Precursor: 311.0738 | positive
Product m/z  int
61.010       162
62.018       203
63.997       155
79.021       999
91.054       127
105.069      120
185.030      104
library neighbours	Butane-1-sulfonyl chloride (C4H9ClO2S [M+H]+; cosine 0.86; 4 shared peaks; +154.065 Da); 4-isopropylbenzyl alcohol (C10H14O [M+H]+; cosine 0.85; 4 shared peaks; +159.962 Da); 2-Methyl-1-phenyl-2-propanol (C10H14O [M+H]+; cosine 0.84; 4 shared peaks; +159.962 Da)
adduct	[M+Na]+
formula	C12H16O8
class	Organooxygen compounds / Carbohydrates and carbohydrate conjugates
smiles	Cc1occc(=O)c1OC1OC(CO)C(O)C(O)C1O
name	Dianthoside
instrument	Orbitrap ID-X
collision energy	NCE 60%
